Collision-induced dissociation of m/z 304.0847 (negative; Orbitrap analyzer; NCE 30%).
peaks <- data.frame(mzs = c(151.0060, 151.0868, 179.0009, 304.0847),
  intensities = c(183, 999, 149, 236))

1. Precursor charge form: [M-H]-
2. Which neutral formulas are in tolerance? C13H20FNO2S2 (+0.1 ppm), C9H16F4N3O2P (+1.1 ppm), C15H16ClN3O2 (-3.7 ppm), C16H19NOS2 (+3.8 ppm); 25 CHNOPSFCl formulas within 5 ppm
3. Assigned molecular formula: C15H16ClN3O2
4. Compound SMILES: O=C(Nc1nnc(-c2ccccc2Cl)o1)C1CCCCC1
5. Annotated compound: N-[5-(2-chlorophenyl)-1,3,4-oxadiazol-2-yl]cyclohexanecarboxamide
